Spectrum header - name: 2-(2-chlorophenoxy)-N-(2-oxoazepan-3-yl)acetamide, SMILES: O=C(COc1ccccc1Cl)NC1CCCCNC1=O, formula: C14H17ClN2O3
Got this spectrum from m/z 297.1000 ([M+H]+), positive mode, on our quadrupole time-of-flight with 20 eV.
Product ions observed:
70.065,35[C4H8N+]  84.081,1000[C5H10N+]  112.076,122[C6H10NO+]  113.108,85[C6H13N2+]  129.102,98[C6H13N2O+]  141.011,46[C7H6ClO+]  141.103,291[C7H13N2O+]  152.095,23[C8H12N2O+]  169.098,333[C8H13N2O2+]  251.095,106[C13H16ClN2O+]  252.079,26[C13H15ClNO2+]  279.090,573[C14H16ClN2O2+]  297.101,752[C14H18ClN2O3+]
CCS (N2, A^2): 166.4
